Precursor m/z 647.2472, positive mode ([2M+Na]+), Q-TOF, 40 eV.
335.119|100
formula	C15H18F2N2O3
precursor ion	C30H36F4N4NaO6+
